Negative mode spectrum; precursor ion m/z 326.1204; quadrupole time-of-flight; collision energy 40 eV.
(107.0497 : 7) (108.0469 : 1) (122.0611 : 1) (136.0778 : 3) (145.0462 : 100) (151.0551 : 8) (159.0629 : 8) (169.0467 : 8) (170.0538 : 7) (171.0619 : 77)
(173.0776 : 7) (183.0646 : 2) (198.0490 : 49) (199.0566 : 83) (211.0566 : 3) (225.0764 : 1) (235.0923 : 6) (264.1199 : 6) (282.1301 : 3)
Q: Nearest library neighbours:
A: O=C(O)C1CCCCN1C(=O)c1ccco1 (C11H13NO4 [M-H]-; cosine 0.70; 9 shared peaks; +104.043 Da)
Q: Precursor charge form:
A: [M-H]-
Q: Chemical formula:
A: C19H18FNO3
Q: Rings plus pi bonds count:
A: 11
Q: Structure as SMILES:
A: O=C(O)C1C2CN(C(=O)CCc3ccc(F)c4ccccc34)CC21
